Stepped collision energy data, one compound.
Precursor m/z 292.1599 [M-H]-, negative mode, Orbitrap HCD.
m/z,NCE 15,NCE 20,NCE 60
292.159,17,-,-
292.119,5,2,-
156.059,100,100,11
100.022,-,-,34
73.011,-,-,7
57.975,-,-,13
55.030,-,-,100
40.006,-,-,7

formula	C14H23N5S
smiles	CCCc1nsc(N(C)Cc2cc(C(C)(C)C)n[nH]2)n1
